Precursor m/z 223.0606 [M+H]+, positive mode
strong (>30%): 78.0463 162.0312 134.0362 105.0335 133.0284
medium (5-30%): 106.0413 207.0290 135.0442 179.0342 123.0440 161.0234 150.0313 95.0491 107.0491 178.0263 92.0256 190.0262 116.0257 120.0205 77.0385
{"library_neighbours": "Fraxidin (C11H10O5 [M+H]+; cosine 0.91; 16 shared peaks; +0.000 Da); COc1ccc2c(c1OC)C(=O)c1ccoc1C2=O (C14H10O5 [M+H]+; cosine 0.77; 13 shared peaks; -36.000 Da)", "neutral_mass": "222.0528", "candidate_formulas": "C12H14S2 (-1.7 ppm), C11H10O5 (+2.3 ppm), C9H12F2O2S (+3.2 ppm); 6 CHNOPSFCl formulas within 5 ppm", "formula": "C11H10O5", "fragments": "207.0290 C10H7O5+, 162.0312 C9H6O3+, 135.0442 C8H7O2+, 134.0362 C8H6O2+, 133.0284 C8H5O2+", "diagnostic_ions": "77.0385 = phenyl", "rdbe": "7", "np_class": "Shikimates and Phenylpropanoids > Coumarins", "smiles": "COc1cc2ccc(=O)oc2c(OC)c1O", "name": "Isofraxidin", "reported_from": "Eleutherococcus senticosus, Artemisia minor and 26 more", "instrument": "Orbitrap ID-X", "collision_energy": "NCE 60%"}
